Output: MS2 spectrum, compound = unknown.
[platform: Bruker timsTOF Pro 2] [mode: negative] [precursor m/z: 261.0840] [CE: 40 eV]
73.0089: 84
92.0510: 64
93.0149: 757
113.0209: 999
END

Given [M-H]-, one obtains M = 261.0840 + 1.0073 = 262.0913 Da.
formula_candidates=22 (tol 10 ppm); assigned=C14H12F2N2O; error=-1.9 ppm; rdbe=9
With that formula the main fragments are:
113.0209 C6H3F2-, loss of C8H8N2O
93.0149 C6H2F-, loss of C8H9FN2O
92.0510 C6H6N-, loss of C8H5F2NO
73.0089 C6H-, loss of C8H10F2N2O
Assign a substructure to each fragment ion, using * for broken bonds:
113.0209 *c1ccc(F)c(F)c1
92.0510 *c1ccc(C)nc1
In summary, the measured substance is c1c(C(=O)NCc2ccc(C)nc2)ccc(F)c1F, of composition C14H12F2N2O.
